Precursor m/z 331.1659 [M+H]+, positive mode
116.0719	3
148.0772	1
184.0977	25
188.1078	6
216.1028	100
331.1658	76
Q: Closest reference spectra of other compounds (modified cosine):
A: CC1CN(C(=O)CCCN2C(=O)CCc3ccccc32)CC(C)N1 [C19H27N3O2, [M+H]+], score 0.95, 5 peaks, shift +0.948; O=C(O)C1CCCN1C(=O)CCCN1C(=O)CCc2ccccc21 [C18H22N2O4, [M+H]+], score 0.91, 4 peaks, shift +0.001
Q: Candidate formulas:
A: C18H22N2O4 (+2.0 ppm), C18H25ClF2O (+7.3 ppm), C11H27FN4O2S2 (+8.1 ppm), C12H27ClN2O6 (+8.7 ppm); 47 CHNOPSFCl formulas within 10 ppm
Q: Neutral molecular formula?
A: C18H22N2O4
Q: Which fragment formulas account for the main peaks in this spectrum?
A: 216.1028 C13H14NO2+, 188.1078 C12H14NO+, 184.0977 C9H14NO3+
Q: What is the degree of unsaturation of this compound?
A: 9
Q: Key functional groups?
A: carboxylic acid; amide; lactam; benzene ring; pyrrolidine
Q: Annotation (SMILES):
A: O=C(O)C1CCN(C(=O)CCCN2C(=O)CCc3ccccc32)C1
Q: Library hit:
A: 1-[4-(2-oxo-1,2,3,4-tetrahydroquinolin-1-yl)butanoyl]pyrrolidine-3-carboxylic acid
Q: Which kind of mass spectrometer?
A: Bruker timsTOF Pro 2
Q: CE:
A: 20 eV
Q: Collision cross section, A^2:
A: 177.8
